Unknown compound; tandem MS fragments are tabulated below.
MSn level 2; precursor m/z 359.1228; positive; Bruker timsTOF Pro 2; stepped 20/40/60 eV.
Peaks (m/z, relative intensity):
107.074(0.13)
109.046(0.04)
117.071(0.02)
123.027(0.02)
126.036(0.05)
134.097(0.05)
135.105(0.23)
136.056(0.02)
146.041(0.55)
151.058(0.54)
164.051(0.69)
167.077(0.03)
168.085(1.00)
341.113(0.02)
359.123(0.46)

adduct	[M+H]+
formula	C19H19FN2O2S
smiles	Cc1c(NC(=O)C2CC(=O)Nc3cc(F)ccc32)sc2c1CCCC2
